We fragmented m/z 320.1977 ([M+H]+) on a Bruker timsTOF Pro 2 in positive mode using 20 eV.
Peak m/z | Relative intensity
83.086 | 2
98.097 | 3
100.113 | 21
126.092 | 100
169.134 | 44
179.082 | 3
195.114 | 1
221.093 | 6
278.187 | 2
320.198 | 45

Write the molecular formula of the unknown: C17H25N3O3. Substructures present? amide, urea, benzene ring, piperidine. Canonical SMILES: CC(=O)Nc1cccc(OCCNC(=O)N2CCCCC2C)c1.
